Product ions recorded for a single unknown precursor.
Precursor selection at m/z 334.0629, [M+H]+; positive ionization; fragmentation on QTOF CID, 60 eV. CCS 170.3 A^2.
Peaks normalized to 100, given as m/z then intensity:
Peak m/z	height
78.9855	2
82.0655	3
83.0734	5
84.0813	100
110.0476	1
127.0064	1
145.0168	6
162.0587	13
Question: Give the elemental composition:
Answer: C12H16ClN3O4S
Question: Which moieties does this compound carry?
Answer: amide, phenol, sulfonamide, pyridine, piperidine, aryl chloride
Question: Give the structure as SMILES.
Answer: CS(=O)(=O)N1CCCCC1C(=O)Nc1ncc(Cl)cc1O
